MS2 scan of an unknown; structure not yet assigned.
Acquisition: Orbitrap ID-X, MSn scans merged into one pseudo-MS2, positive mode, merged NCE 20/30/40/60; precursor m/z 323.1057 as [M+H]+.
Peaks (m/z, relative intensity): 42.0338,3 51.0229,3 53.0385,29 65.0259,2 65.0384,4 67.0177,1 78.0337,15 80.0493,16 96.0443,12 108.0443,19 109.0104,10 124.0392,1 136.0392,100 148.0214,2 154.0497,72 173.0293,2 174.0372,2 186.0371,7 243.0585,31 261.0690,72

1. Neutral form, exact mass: 322.0987
2. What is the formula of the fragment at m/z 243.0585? C13H11N2OS+
3. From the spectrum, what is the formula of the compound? C15H18N2O4S
4. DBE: 8
5. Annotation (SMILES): Cn1cccc(C(=O)NCC(OCCO)c2cccs2)c1=O
